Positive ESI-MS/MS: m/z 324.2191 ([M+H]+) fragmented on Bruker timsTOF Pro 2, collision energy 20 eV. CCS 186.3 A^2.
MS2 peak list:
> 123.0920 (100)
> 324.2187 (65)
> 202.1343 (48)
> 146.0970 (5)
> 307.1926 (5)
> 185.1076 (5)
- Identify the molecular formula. C19H25N5
- What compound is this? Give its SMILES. Cc1ccc(C)c(-n2ncc(NC(C)c3cc(C)n(C)n3)c2C)c1
